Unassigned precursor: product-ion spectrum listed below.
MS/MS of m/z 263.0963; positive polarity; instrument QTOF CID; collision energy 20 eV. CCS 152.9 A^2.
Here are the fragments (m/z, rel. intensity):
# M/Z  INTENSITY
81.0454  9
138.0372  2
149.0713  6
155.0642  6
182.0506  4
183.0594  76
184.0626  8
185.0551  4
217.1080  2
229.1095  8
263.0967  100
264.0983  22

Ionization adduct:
[M+H-H2O]+
State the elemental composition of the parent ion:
C12H15N4OS+
How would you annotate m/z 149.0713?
C8H9N2O+
Elemental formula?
C12H16N4O2S
Degrees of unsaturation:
7
Compound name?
7a-methyl-5-oxo-N-[(1H-pyrazol-3-yl)methyl]-hexahydropyrrolo[2,1-b][1,3]thiazole-3-carboxamide
Annotation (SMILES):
CC12CCC(=O)N1C(C(=O)NCc1cc[nH]n1)CS2
